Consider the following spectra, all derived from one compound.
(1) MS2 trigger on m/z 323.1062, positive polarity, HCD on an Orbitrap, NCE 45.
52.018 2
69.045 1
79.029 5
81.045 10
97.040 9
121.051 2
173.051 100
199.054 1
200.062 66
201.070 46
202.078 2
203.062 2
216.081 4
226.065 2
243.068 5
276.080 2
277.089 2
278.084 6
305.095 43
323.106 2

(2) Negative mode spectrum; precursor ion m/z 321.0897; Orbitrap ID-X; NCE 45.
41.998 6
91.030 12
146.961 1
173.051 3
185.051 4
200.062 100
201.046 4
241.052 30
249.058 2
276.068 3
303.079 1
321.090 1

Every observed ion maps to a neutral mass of 322.0989 from 323.1062 as [M+H]+, 322.0970 from 321.0897 as [M-H]-.
Q: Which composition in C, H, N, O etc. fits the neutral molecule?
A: C16H11FN6O
Q: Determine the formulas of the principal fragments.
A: from the [M-H]- precursor, 200.062 C11H7FN3-; 185.051 C11H6FN2-; 91.030 C5H3N2-; 41.998 CNO-
Q: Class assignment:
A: Benzodiazines
Q: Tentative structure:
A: O=C(NNc1nc2cc(F)ccc2n2cccc12)c1cnccn1
